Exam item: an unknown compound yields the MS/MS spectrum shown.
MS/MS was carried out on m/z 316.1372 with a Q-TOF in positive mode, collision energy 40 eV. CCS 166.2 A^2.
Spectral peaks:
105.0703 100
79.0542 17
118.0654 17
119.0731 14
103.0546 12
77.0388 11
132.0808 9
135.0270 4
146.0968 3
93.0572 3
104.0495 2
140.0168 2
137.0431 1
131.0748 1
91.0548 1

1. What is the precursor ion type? [M+H-H2O]+
2. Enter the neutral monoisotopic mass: 333.1399
3. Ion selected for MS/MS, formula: C18H22NO2S+
4. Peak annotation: 135.0270 C8H7S+, 132.0808 C9H10N+, 119.0731 C8H9N+, 118.0654 C8H8N+, 105.0703 C8H9+, 103.0546 C8H7+, 79.0542 C6H7+, 77.0388 C6H5+
5. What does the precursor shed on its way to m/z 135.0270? C10H15NO2
6. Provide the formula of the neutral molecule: C18H23NO3S
7. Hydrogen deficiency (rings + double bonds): 8
8. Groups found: alcohol; aniline nitrogen; sulfonamide; benzene ring
9. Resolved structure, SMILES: CCC(O)CN(c1ccccc1)S(=O)(=O)c1cc(C)ccc1C
